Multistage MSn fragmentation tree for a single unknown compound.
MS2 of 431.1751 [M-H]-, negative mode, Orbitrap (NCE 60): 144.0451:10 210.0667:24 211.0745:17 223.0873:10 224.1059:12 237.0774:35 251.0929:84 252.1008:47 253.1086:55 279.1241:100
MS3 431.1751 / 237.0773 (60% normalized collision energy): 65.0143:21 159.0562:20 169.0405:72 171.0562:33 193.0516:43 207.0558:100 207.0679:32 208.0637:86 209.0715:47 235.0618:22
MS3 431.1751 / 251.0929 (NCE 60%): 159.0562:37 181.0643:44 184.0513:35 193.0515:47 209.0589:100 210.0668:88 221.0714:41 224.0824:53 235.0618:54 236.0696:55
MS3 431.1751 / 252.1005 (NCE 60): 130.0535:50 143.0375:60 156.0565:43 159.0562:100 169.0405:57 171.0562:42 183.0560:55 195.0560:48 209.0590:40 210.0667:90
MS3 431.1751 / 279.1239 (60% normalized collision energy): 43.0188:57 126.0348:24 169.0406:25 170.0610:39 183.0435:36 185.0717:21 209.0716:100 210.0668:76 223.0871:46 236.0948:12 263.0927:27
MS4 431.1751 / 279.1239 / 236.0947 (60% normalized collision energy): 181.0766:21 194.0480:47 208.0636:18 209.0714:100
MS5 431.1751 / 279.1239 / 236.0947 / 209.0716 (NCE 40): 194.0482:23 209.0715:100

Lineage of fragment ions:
C21H27N4O4S-, minus C7H16O3S gives C14H11N4O-
C21H27N4O4S-, minus C5H12O3S gives C16H15N4O-, minus CH3N2 gives C15H12N2O-, minus C2H3 gives C13H9N2O-
1. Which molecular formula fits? C21H28N4O4S
2. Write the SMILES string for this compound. COCCOc1cc2nccc(Nc3n[nH]c(C)c3C)c2cc1S(=O)(=O)C(C)(C)C
3. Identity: RIP2 kinase inhibitor 2
